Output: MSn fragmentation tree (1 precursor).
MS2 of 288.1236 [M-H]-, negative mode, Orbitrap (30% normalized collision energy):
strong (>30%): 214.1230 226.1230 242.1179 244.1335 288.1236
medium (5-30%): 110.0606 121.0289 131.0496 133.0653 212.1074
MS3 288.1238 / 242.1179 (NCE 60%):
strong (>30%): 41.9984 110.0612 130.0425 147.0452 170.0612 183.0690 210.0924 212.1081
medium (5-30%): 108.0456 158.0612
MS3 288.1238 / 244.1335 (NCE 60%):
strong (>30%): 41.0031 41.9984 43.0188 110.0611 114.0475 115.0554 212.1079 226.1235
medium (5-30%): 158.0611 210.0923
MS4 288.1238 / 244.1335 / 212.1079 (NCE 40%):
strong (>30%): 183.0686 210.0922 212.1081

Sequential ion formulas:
C16H18NO4-, minus CH2O2 gives C15H16NO2-
C16H18NO4-, minus CO2 gives C15H18NO2-, minus CH4O gives C14H14NO-
Question: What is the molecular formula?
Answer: C16H19NO4
Question: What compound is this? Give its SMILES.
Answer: O=C(O)C1CCCCN1C(=O)c1cccc2c1COCC2
